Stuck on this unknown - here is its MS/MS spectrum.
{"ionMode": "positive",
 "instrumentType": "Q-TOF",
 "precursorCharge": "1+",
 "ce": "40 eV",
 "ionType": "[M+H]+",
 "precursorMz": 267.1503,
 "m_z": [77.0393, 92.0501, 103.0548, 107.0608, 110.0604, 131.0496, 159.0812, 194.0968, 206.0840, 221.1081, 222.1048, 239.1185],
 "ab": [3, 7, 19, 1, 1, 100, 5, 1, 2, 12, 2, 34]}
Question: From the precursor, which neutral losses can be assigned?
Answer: C2H4 (ethylene) to 239.1185
Question: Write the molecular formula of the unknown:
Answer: C17H18N2O
Question: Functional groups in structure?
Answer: amide; benzene ring; pyridine
Question: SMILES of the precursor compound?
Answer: O=C(NCc1cccnc1)c1ccc(C2CCC2)cc1
